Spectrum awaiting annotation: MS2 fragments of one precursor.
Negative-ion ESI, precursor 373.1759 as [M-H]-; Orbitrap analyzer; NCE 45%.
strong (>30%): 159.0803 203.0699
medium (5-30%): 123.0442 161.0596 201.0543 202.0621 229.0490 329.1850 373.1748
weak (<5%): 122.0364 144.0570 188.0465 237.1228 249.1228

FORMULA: C20H26N2O5
SMILES: Cc1c(CC(=O)NCCCN2CCOCC2)c(=O)oc2c(C)c(O)ccc12
